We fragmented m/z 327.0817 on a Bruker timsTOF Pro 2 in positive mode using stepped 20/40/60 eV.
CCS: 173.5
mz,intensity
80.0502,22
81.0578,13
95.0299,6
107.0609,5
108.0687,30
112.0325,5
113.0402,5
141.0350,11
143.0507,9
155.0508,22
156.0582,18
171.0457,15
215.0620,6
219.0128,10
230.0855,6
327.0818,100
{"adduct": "[M+H]+", "neutral_mass": "326.0737", "fragments": "219.0128 C8H8FO4S+; 156.0582 C8H9FO2+; 155.0508 C8H8FO2+; 143.0507 C7H8FO2+; 141.0350 C7H6FO2+; 112.0325 C6H5FO+; 108.0687 C6H8N2+; 95.0299 C6H4F+", "formula": "C14H15FN2O4S", "groups": "methoxy; aniline nitrogen; sulfonamide; benzene ring; pyridine; aryl fluoride", "smiles": "COc1cc(F)c(S(=O)(=O)Nc2cc(C)ccn2)cc1OC", "name": "2-fluoro-4,5-dimethoxy-N-(4-methylpyridin-2-yl)benzene-1-sulfonamide"}
